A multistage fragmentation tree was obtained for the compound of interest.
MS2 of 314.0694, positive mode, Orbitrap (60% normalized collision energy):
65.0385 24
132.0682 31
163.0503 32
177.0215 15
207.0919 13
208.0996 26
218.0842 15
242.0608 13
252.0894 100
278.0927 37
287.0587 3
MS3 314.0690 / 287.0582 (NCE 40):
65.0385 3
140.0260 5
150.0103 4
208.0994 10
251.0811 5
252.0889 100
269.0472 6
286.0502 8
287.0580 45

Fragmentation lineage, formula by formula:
C16H13ClN3O2+, minus CHN gives C15H12ClN2O2+
Question: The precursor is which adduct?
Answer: [M+H]+
Question: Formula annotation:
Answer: C16H12ClN3O2
Question: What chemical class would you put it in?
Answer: Organoheterocyclic compounds > Azoles > Pyrazoles
Question: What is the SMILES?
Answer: Nc1c(-c2ccc(Cl)cc2)cnn1-c1ccc(C(=O)O)cc1
